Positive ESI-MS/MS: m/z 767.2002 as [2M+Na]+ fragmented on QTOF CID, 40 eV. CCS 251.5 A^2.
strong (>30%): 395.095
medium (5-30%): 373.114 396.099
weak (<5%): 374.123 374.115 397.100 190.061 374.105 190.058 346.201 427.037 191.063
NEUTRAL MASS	372.1045
FORMULA	C15H15F3N4O4
GROUPS	carboxylic acid; amide; pyridine; pyrrolidine; trifluoromethyl
SMILES	O=C(O)C1CN(C(=O)CCn2nc3ccccn3c2=O)CC1C(F)(F)F
